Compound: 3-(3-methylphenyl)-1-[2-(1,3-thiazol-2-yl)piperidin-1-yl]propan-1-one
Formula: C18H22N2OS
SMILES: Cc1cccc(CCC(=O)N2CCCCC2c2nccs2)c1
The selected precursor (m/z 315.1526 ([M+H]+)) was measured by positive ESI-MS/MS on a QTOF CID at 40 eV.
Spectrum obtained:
[84.081, 100] (C5H10N+),[86.006, 37] (C3H4NS+),[91.055, 3] (C7H7+),[105.071, 13] (C8H9+),[117.070, 2] (C9H9+),[119.086, 30] (C9H11+),[152.053, 7] (C8H10NS+),[169.080, 3] (C8H13N2S+)
CCS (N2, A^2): 167.9
